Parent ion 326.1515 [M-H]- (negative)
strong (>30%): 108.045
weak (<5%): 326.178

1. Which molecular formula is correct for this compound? C18H21N3O3
2. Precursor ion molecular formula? C18H20N3O3-
3. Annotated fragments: 108.045 C6H6NO-
4. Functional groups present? amide, benzene ring
5. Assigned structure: Cc1cccc(C)c1NC(=O)CN(C)C(=O)c1cc(C2CC2)on1
6. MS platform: Bruker timsTOF Pro 2
7. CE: 20 eV
8. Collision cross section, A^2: 190.5
